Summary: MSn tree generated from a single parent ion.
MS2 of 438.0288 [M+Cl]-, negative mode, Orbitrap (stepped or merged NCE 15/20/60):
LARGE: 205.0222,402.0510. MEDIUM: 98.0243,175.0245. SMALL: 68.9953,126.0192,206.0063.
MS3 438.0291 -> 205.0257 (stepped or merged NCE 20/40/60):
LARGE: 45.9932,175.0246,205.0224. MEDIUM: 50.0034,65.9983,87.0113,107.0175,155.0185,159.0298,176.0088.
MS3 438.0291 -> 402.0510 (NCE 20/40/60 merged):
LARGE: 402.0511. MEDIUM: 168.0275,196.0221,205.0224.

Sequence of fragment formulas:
C13H11ClF6N3O5- -(C4H6ClF6NO)-> C9H5N2O4-
C13H11ClF6N3O5- -(ClH)-> C13H10F6N3O5-
1. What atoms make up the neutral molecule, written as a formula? C13H11F6N3O5
2. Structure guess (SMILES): CC(O)(CNC(=O)C(F)(F)F)C(=O)Nc1ccc([N+](=O)[O-])c(C(F)(F)F)c1
3. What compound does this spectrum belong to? Topilutamide
